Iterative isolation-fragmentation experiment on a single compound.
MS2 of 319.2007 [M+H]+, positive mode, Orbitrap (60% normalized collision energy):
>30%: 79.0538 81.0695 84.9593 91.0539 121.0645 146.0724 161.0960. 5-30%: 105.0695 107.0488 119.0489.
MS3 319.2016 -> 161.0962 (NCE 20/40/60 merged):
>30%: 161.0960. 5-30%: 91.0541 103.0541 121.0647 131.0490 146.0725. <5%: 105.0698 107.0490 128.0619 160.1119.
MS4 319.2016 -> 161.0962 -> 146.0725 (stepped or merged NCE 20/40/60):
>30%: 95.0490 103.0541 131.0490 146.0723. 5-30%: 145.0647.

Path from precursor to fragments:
C18H27N2O3+ -(C7H14N2O2)-> C11H13O+ -(CH3)-> C10H10O+
1. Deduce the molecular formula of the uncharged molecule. C18H26N2O3
2. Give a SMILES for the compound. COc1ccccc1C1CCN(C(=O)NC2CCC(O)CC2)C1
